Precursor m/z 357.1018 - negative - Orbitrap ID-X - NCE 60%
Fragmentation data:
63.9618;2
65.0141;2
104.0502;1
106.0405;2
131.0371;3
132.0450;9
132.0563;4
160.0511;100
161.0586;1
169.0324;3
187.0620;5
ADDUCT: [M-H]-
NEUTRAL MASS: 358.1100
CANDIDATE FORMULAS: C16H20ClFN2O4 (-1.4 ppm), C17H18N4O3S (-2.5 ppm), C13H21ClF2N2O5 (-4.6 ppm); 50 CHNOPSFCl formulas within 5 ppm
FORMULA: C17H18N4O3S
RDBE: 11
NAME: 7-[(2-ethylphenyl)sulfonyl]-5,6,7,8-tetrahydropyrazolo[1,5-a]pyrido[4,3-d]pyrimidin-9(1H)-one
SMILES: CCc1ccccc1S(=O)(=O)N1CCc2nc3cc[nH]n3c(=O)c2C1
